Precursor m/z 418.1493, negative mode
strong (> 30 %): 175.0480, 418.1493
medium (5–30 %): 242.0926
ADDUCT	[M-H]-
FORMULA	C20H20F3N5O2
FRAGMENTS	242.0926 C13H12N3O2-; 175.0480 C7H6F3N2-
SMILES	CN(c1ncccc1C(F)(F)F)C1CCCN(C(=O)c2cc(-c3ccco3)[nH]n2)C1
INSTRUMENT	Orbitrap ID-X
COLLISION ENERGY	20% (normalized)
